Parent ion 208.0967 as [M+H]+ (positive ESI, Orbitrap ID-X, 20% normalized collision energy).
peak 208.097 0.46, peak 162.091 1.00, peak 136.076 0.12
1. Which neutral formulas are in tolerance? C9H15F2NS (+0.5 ppm), C11H13NO3 (-0.6 ppm), C6H14ClN5O (+3.6 ppm), C5H14N5O2P (+4.4 ppm)
2. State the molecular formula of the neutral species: C11H13NO3
3. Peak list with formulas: 162.091 C10H12NO+, 136.076 C8H10NO+
4. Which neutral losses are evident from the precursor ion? CH2O2 (formic acid (or H2O + CO)) to 162.091
5. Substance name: 7-Methoxy-1,2,3,4-tetrahydroquinoline-2-carboxylic acid
6. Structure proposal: COc1ccc2c(c1)NC(C(=O)O)CC2
